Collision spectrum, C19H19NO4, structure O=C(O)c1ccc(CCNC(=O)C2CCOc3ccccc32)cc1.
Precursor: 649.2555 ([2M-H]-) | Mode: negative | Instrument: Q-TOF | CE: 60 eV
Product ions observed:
**5–30 %** 280.134, 159.045, 176.071, 135.045
**> 30 %** 133.066, 324.123
Ion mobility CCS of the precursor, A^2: 251.7
